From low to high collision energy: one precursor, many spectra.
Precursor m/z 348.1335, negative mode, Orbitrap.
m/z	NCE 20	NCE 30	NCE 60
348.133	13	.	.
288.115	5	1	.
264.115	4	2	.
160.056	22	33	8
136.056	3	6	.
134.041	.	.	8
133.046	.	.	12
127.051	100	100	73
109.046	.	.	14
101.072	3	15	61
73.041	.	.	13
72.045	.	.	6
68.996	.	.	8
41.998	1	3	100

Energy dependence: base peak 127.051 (C5H7N2O2-) at low CE -> 41.998 (CNO-) at high CE.
ADDUCT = [M-H]-
FORMULA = C15H19F4N3O2
SMILES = CCNC(=O)CNC(=O)C(NCC(F)(F)F)c1ccc(F)cc1C
